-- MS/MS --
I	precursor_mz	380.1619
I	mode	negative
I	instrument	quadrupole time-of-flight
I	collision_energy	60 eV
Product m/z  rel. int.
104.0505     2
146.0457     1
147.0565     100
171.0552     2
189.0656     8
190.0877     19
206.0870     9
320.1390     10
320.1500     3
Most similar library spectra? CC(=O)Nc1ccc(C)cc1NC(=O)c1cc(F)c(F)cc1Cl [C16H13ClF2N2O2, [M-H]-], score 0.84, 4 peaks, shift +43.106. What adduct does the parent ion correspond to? [M-H]-. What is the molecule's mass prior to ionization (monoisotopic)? 381.1689. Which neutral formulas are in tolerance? C21H23N3O4 (+0.8 ppm), C22H19N7 (-2.7 ppm), C11H26F3N5O4S (+9.0 ppm), C18H33ClFNS2 (-9.2 ppm); 78 CHNOPSFCl formulas within 10 ppm. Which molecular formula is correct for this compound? C21H23N3O4. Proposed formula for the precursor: C21H22N3O4-. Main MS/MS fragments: 320.1390 C19H18N3O2-, 206.0870 C14H10N2-, 190.0877 C11H12NO2-, 189.0656 C10H9N2O2-, 147.0565 C8H7N2O-. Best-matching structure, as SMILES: CC(=O)Nc1cccc(NC(=O)c2ccc(C(=O)N3CCOCC3)cc2)c1C.
